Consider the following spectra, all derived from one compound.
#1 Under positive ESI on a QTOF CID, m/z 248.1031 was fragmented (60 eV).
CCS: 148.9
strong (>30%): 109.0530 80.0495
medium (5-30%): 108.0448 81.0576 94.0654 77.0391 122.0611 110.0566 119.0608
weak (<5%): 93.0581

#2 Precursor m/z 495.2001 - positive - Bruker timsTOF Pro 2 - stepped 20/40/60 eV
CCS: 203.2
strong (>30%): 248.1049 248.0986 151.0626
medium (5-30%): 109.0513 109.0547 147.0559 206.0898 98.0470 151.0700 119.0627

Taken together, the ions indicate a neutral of 247.0958 from 248.1031 as [M+H]+; 247.0964 from 495.2001 as [2M+H]+.
{"formula": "C12H13N3O3", "fragments": "from the [M+H]+ precursor, 109.0530 C6H7NO+; 108.0448 C6H6NO+; 94.0654 C6H8N+; 81.0576 C5H7N+; 80.0495 C5H6N+", "smiles": "CC(=O)Nc1ccc(OCc2nnc(C)o2)cc1"}
